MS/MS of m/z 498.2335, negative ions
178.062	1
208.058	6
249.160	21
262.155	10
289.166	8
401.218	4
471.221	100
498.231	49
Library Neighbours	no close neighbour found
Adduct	[M-H]-
Formula	C23H32F3N5O4
Smiles	CC(C)(C)C(NC(=O)C(F)(F)F)C(=O)N1CC2C(C1C(=O)NC(C#N)CC1CCNC1=O)C2(C)C
Name	Nirmatrelvir
Instrument	Orbitrap ID-X
Collision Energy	20% (normalized)
